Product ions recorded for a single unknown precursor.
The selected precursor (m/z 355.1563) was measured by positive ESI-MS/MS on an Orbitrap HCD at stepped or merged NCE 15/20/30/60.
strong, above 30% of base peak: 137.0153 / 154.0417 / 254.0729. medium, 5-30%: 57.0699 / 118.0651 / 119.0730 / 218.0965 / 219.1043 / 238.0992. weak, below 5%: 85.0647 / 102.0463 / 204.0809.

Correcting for [M+H]+, the parent compound comes out at 355.1563 - 1.0073 = 354.1490 Da.
Accurate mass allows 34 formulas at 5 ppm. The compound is C21H23ClN2O (-2.4 ppm, 11 rings plus double bonds).
Given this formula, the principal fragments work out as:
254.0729 C16H13ClN+, loss of C5H11NO
238.0992 C13H17ClNO+, loss of C8H7N
219.1043 C16H13N+, loss of C5H11ClNO
218.0965 C16H12N+, loss of C5H12ClNO
154.0417 C8H9ClN+, loss of C13H15NO
137.0153 C8H6Cl+, loss of C13H18N2O
57.0699 C4H9+, loss of C17H15ClN2O; butyl cation
Each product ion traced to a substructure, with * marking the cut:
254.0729 *CC(c1ccccc1Cl)c1c[nH]c2ccccc12
238.0992 *C(CNC(=O)CC(C)C)c1ccccc1Cl
219.1043 *CC(c1ccccc1*)c1c[nH]c2ccccc12
218.0965 *CC(c1ccccc1*)c1c[nH]c2ccccc12
Class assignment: Organoheterocyclic compounds > Indoles and derivatives > Indoles
All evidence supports C21H23ClN2O with the connectivity CC(C)CC(=O)NCC(c1ccccc1Cl)c1c[nH]c2ccccc12.
